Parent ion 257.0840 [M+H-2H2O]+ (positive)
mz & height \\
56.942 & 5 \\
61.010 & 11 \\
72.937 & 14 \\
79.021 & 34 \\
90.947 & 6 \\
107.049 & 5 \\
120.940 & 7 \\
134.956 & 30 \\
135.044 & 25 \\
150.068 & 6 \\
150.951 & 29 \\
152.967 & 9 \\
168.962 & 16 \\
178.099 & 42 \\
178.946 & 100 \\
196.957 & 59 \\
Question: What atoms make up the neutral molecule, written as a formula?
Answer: C15H17ClN2O2
Question: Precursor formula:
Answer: C15H14ClN2+
Question: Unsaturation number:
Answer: 8
Question: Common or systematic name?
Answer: Climbazole
Question: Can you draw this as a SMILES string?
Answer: CC(C)(C)C(=O)C(Oc1ccc(Cl)cc1)n1ccnc1
Question: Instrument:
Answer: Orbitrap ID-X
Question: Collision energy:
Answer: merged NCE 15/20/60
